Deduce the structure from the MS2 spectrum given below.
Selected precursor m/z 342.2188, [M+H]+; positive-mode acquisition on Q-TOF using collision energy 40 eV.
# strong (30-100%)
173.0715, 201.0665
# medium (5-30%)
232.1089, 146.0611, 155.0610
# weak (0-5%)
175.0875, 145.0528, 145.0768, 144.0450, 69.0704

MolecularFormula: C20H27N3O2
Assigned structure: CN(C(=O)Cc1nn(C)c(=O)c2ccccc12)C1CCCCCCC1
Give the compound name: N-cyclooctyl-N-methyl-2-(3-methyl-4-oxo-3,4-dihydrophthalazin-1-yl)acetamide
